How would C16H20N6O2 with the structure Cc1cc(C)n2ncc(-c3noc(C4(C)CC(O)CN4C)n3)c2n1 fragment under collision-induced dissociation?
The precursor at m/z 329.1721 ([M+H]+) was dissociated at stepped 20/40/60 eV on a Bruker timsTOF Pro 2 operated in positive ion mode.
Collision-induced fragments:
329.1734 : 8.4 (C16H21N6O2+), 114.0922 : 100.0 (C6H12NO+), 96.0814 : 53.3 (C6H10N+), 81.0578 : 6.5 (C5H7N+), 80.0500 : 4.3 (C5H6N+)
CCS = 182.8
